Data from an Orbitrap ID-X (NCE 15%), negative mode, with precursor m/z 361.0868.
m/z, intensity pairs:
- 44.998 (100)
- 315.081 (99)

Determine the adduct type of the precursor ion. [M+HCOO]-. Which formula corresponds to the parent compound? C16H16N2O3S. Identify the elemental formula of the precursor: C17H17N2O5S-. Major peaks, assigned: 315.081 C16H15N2O3S-. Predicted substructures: amide; furan; thiophene. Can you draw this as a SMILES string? c1(CNC(=O)Cc2c(C)noc2C)cc(-c2ccco2)cs1.
